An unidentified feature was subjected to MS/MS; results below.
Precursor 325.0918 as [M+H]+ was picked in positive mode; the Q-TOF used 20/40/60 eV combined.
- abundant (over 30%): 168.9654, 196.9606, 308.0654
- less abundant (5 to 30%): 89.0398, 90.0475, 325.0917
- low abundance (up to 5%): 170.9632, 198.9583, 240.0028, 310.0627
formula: C15H21BrN2O
groups: amide, primary amine, benzene ring, piperidine, aryl bromide
smiles: Cc1c(Br)cccc1C(=O)N1CCCC(C(C)N)C1
